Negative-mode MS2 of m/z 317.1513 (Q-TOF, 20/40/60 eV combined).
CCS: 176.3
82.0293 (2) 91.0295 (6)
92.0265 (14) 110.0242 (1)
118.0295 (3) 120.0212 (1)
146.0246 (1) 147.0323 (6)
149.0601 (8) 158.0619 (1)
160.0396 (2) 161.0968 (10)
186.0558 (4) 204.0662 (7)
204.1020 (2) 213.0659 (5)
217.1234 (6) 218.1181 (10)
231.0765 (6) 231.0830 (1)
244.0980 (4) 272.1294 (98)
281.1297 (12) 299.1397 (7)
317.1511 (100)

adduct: [M-H]-
formula: C17H22N2O4
fragments: 281.1297 C17H17N2O2-, 272.1294 C16H18NO3-, 92.0265 C6H4O-
rdbe: 8
smiles: NC(=O)C1(O)CCN(C(=O)c2cccc(OC3CCCC3)c2)C1
